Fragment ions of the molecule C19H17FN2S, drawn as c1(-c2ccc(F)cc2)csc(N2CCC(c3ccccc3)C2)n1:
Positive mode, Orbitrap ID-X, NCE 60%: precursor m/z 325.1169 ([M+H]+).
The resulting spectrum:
abundant (above 30% of base peak): 207.0389. less abundant (5-30%): 91.0542 153.0170 131.0856 180.0280 109.0449. low abundance (below 5%): 129.0699 165.0171.
